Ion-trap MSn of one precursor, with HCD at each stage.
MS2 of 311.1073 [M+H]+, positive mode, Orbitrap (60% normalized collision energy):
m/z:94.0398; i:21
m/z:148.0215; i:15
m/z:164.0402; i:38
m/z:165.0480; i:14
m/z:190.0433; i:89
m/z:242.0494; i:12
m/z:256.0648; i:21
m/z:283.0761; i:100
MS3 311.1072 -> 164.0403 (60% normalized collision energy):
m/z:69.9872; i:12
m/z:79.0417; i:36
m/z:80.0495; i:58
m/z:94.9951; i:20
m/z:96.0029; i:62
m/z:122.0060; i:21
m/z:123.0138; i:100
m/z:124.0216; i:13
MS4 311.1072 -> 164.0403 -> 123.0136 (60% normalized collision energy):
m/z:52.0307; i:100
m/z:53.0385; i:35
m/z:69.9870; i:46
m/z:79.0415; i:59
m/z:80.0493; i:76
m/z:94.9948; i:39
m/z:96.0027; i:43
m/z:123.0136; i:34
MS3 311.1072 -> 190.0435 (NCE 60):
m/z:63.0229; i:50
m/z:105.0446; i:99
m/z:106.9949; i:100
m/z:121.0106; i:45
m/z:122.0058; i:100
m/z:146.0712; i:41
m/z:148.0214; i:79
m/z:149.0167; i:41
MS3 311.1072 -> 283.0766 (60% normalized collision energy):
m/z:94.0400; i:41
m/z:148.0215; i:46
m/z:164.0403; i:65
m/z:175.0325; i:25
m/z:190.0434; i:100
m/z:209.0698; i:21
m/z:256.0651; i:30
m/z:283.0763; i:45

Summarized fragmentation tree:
C15H15N6S+ -(C7H7N4)-> C8H8N2S+ -(C2H3N)-> C6H5NS+
C15H15N6S+ -(C2H4)-> C13H11N6S+
Which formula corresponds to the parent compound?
C15H14N6S
Proposed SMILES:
CCn1cnc2c(Nc3ccc4sc(C)nc4c3)ncnc21
